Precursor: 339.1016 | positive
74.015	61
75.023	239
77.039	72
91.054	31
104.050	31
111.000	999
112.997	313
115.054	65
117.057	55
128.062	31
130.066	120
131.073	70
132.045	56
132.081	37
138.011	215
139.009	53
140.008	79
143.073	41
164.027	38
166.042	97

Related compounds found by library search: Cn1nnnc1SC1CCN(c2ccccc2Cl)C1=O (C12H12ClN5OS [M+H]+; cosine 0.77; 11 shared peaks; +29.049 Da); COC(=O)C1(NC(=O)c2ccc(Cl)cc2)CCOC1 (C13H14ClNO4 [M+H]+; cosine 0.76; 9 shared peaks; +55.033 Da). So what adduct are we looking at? [M+H-CH3OH]+. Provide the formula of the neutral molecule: C19H19ClN4O2. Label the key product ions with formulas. 111.000 C6H4Cl+; 77.039 C6H5+; 75.023 C6H3+. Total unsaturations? 12. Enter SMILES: CCc1c(C(=O)Nc2cccc(COC)c2)nnn1-c1cccc(Cl)c1. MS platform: Bruker timsTOF Pro 2. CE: 60 eV. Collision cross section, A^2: 178.8.
